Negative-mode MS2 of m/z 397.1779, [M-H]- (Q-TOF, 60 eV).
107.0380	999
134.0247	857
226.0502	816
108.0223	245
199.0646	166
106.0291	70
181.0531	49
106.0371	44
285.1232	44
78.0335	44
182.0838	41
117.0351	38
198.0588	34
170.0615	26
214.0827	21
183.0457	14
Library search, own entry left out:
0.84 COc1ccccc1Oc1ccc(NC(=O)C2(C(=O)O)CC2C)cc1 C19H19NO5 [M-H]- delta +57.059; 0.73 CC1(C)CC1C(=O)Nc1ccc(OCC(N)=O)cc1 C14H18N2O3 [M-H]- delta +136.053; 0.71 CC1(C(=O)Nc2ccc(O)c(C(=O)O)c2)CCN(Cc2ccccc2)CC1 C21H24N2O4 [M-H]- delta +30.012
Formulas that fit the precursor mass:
C22H26N2O5 (+2.5 ppm), C23H27FN2OS (+5.9 ppm), C19H30N2O5S (-5.9 ppm), C17H30Cl2F2N4 (+9.1 ppm), C14H25F3N6O4 (-9.4 ppm); 97 CHNOPSFCl formulas within 10 ppm
What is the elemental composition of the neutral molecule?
C22H26N2O5
Formula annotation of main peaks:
226.0502 C13H8NO3-; 199.0646 C12H9NO2-; 134.0247 C7H4NO2-; 108.0223 C6H4O2-; 107.0380 C6H5NO-
SMILES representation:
COc1ccccc1Oc1ccc(NC(=O)C(C)NC(=O)C2CCOCC2)cc1
Identified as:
N-[4-(2-methoxyphenoxy)phenyl]-2-[(oxan-4-yl)formamido]propanamide
